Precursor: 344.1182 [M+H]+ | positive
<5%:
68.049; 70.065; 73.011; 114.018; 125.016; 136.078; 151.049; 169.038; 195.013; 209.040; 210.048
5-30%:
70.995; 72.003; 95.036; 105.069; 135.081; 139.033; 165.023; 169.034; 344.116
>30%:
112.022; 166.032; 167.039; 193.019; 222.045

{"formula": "C16H17N5O2S", "precursor_ion": "C16H18N5O2S+", "fragments": "222.045 C8H8N5OS+; 193.019 C7H5N4OS+; 167.039 C6H7N4S+", "smiles": "s1c(-c2nnc[nH]2)nc(C)c1C(=O)NCCc1ccccc1OC", "instrument": "Bruker timsTOF Pro 2", "collision_energy": "40 eV", "ccs": "181.6"}
